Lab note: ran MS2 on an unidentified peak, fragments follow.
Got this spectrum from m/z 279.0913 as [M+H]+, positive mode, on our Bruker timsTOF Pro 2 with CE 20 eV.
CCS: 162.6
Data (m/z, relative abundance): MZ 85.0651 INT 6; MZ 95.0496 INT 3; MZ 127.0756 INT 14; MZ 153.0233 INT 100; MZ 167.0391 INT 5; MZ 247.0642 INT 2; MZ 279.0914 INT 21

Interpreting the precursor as [M+H]+ gives M = 279.0913 - 1.0073, i.e. 278.0840 Da.
formula_candidates=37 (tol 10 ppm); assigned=C12H14N4O2S; error=+1.0 ppm; rdbe=8
Assign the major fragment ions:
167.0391 C6H7N4S+, loss of C6H8O2
153.0233 C5H5N4S+, loss of C7H10O2
127.0756 C7H11O2+, loss of C5H4N4S
95.0496 C6H7O+, loss of C6H8N4OS
85.0651 C5H9O+, loss of C7H6N4OS
Bond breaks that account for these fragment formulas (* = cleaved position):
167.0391 *CSc1nc2ncncc2[nH]1
153.0233 *Sc1nc2ncncc2[nH]1
127.0756 *CC1(CC(=O)OC)CC1
95.0496 *CC1(CC(*)=O)CC1
Match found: C12H14N4O2S / COC(=O)CC1(CSc2nc3ncncc3[nH]2)CC1
